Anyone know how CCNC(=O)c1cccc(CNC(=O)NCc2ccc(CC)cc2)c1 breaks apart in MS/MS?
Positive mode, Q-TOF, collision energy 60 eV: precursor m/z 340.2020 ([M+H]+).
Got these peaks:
77.0395 (111, C6H5+), 78.0471 (48, C6H6+), 79.0545 (66, C6H7+), 89.0392 (59, C7H5+), 91.0549 (999, C7H7+), 103.0550 (202, C8H7+), 104.0628 (321, C8H8+), 115.0544 (74, C9H7+), 117.0704 (309, C9H9+), 119.0498 (51, C8H7O+), 119.0862 (815, C9H11+), 160.0399 (43, C9H6NO2+)
CCS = 184.0
